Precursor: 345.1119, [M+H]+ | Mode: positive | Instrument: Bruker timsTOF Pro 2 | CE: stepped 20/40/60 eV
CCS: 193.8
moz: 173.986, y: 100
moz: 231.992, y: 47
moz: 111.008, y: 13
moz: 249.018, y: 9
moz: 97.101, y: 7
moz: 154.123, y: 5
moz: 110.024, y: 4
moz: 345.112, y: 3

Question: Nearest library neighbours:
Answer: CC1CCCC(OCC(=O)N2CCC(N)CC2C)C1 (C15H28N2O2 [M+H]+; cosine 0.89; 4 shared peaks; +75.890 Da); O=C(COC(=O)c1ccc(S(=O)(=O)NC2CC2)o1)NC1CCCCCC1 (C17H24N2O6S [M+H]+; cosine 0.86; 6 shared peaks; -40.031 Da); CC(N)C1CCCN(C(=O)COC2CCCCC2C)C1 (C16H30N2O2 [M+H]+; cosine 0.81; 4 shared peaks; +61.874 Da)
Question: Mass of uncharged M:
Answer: 344.1042
Question: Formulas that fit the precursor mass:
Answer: C14H20N2O6S (+1.2 ppm), C15H22ClN2O3P (-3.0 ppm), C14H27Cl2O3P (-8.3 ppm), C15H16ClF3N4 (+8.9 ppm), C23H14F2O (+9.7 ppm); 93 CHNOPSFCl formulas within 10 ppm
Question: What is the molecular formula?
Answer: C14H20N2O6S
Question: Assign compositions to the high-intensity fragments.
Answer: 249.018 C7H9N2O6S+, 231.992 C7H6NO6S+, 173.986 C5H4NO4S+, 154.123 C9H16NO+, 111.008 C5H3O3+, 110.024 C5H4NO2+, 97.101 C7H13+
Question: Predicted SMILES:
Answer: CC1CCC(NC(=O)COC(=O)c2ccc(S(N)(=O)=O)o2)CC1
Question: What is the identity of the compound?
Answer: [(4-methylcyclohexyl)carbamoyl]methyl 5-sulfamoylfuran-2-carboxylate
